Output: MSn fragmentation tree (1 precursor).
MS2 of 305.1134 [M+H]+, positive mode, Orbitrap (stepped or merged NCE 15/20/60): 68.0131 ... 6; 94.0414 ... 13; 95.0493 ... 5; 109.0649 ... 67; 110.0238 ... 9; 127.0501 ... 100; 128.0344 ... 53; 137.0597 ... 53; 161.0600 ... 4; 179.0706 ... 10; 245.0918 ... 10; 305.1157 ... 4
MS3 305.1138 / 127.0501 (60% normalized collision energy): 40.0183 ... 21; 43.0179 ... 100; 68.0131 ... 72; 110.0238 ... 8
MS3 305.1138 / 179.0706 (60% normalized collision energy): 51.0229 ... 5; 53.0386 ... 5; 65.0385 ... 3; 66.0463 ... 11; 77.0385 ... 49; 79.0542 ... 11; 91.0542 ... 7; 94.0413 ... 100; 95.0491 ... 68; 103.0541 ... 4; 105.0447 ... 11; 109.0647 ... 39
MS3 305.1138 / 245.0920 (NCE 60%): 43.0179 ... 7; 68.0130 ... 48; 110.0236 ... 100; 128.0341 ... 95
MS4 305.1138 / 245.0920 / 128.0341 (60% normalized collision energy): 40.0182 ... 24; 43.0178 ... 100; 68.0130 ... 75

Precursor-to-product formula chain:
C15H17N2O5+, minus C10H10O3 gives C5H7N2O2+
C15H17N2O5+, minus C5H6N2O2 gives C10H11O3+
C15H17N2O5+, minus C2H4O2 gives C13H13N2O3+
{"formula": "C15H16N2O5", "smiles": "OC(=O)CC(NC(=O)c1ncoc1C)c1cccc(OC)c1"}
